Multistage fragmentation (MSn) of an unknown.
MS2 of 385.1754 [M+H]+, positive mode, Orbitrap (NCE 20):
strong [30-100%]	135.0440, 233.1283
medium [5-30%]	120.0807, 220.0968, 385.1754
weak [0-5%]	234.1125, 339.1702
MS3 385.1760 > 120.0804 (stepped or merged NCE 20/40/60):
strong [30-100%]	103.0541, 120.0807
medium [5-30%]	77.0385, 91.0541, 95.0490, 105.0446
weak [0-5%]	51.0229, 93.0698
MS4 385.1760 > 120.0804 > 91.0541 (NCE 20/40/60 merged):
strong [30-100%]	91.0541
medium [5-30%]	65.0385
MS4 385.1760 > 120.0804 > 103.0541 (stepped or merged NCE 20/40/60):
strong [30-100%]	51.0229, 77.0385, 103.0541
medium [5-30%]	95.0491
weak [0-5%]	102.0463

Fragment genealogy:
C21H25N2O5+ -(C13H15NO5)-> C8H10N+ -(CH3N)-> C7H7+
C21H25N2O5+ -(C13H15NO5)-> C8H10N+ -(H3N)-> C8H7+
formula	C21H24N2O5
smiles	COc1ccc(C(=O)NCCCC(=O)NC(Cc2ccccc2)C(=O)O)cc1
